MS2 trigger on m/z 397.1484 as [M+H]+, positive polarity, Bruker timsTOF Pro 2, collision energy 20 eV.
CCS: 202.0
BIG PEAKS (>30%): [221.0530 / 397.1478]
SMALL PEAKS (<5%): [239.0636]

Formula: C21H18F2N4O2
Precursor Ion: C21H19F2N4O2+
Fragments: 221.0530 C11H7F2N2O+
Groups: amide, lactam, benzene ring, pyrazole, aryl fluoride
Smiles: Cc1cn(-c2c(F)cccc2F)nc1C(=O)Nc1ccc2c(c1)C(=O)N(C)CC2
